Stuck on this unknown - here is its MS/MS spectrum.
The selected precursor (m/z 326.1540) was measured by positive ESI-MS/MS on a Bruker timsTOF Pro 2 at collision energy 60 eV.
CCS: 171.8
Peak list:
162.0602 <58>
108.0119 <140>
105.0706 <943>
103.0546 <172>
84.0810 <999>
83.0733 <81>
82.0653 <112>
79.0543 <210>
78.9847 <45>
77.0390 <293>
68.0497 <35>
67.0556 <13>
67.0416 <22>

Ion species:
[M+H]+
Peak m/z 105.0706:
C8H9+
Proposed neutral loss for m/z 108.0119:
C13H18N2O
Are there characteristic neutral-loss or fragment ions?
84.0810 = tetrahydropyridinium (piperidine type), 77.0390 = phenyl
Predicted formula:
C15H23N3O3S
Molecular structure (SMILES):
Cc1ccccc1CNC(=O)NC1CCN(S(C)(=O)=O)CC1
Best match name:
1-(1-methanesulfonylpiperidin-4-yl)-3-[(2-methylphenyl)methyl]urea
